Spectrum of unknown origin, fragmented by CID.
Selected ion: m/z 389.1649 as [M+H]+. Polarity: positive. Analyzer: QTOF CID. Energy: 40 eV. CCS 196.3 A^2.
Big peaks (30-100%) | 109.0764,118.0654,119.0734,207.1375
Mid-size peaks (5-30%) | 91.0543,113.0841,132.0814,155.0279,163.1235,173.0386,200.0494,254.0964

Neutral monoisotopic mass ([M+H]+): 389.1649 - 1.0073 = 388.1576 Da
formula_candidates=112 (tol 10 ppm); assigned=C19H24N4O3S; error=+1.8 ppm; rdbe=10
Peak-by-peak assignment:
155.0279 C6H7N2OS+, loss of C13H18N2O2
119.0734 C8H9N+, loss of C11H16N3O3S
118.0654 C8H8N+, loss of C11H17N3O3S
109.0764 C6H9N2+, loss of C13H16N2O3S
91.0543 C7H7+, loss of C12H18N4O3S; benzyl/tropylium
Interpreted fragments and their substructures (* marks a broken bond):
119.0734 *N1CCc2ccccc21
118.0654 *N1CCc2ccccc21
109.0764 *Cn1nc(C)c(*)c1C
91.0543 *Cc1ccccc1*
Confirmed: Cc1nn(CC(=O)NCC2CC2)c(C)c1S(=O)(=O)N1CCc2ccccc21 (C19H24N4O3S).
